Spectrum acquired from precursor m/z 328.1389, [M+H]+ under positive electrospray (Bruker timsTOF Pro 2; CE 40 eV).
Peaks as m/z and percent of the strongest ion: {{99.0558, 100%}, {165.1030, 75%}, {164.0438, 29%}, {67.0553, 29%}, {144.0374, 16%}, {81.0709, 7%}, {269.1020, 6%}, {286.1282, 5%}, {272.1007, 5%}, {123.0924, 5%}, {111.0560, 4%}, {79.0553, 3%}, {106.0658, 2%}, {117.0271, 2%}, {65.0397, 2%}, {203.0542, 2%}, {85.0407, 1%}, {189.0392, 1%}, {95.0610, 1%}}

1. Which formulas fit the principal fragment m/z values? 165.1030 C9H13N2O+, 164.0438 C5H5F3N3+, 99.0558 C4H7N2O+, 81.0709 C6H9+, 67.0553 C5H7+
2. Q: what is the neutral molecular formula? C14H16F3N5O
3. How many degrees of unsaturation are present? 8
4. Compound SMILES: Cc1nnc(CC2CCC(Nc3nccc(C(F)(F)F)n3)C2)o1
